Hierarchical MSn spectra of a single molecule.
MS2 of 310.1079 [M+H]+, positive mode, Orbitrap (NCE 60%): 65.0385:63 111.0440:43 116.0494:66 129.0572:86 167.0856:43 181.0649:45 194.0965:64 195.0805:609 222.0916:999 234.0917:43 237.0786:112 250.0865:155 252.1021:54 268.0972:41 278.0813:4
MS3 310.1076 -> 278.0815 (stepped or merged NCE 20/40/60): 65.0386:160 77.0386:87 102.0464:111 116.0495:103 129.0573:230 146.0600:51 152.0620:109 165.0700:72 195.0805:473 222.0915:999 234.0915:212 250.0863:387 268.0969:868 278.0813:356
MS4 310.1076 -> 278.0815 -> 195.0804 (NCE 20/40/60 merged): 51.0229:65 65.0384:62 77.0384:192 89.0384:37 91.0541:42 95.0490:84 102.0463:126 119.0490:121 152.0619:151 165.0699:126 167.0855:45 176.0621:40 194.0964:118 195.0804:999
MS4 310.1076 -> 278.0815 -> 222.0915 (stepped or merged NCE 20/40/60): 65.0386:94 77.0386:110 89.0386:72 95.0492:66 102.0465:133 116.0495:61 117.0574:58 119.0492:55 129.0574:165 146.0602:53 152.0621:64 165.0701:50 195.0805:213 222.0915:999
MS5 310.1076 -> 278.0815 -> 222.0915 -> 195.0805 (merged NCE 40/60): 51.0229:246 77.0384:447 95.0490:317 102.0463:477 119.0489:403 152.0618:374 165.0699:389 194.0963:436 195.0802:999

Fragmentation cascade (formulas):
C18H16NO4+ -(CH4O)-> C17H12NO3+ -(C2O2)-> C15H12NO+ -(CHN)-> C14H11O+
FORMULA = C18H15NO4
SMILES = COC(=O)c1nc(C)c2cc(Oc3ccccc3)ccc2c1O
